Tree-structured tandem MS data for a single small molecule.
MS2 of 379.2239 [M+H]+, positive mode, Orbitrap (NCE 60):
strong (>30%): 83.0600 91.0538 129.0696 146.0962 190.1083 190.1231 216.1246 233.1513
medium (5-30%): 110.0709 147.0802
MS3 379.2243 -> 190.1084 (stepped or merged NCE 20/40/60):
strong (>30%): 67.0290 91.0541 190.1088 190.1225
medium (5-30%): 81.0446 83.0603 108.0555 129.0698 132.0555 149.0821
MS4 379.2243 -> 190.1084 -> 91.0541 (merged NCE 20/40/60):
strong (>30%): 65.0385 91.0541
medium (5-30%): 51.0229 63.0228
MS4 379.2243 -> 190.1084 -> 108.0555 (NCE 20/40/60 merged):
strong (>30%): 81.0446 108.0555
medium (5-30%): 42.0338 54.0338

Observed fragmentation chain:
C21H27N6O+ -(C12H15NO)-> C9H12N5+ -(C2H5N5)-> C7H7+
C21H27N6O+ -(C12H15NO)-> C9H12N5+ -(C4H6N2)-> C5H6N3+
1. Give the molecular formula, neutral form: C21H26N6O
2. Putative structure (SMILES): Cc1nc(NCCNC(=O)CCCc2ccccc2)cc(-n2ccnc2C)n1
